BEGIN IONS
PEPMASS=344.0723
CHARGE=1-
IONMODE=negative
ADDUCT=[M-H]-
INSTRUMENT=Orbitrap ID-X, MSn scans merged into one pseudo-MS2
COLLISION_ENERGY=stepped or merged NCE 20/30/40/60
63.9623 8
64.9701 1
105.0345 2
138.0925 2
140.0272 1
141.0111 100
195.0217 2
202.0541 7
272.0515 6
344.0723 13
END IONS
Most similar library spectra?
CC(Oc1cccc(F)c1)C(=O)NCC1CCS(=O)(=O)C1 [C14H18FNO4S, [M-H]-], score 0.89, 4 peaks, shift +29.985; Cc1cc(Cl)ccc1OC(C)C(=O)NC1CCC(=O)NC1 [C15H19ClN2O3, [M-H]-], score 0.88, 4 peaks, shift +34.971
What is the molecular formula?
C15H20ClNO4S
Which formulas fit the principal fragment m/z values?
272.0515 C12H15ClNO2S-; 202.0541 C8H12NO3S-; 141.0111 C7H6ClO-; 63.9623 O2S-
Annotated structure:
Cc1ccc(Cl)c(OC(C)C(=O)NC2CCS(=O)(=O)CC2)c1
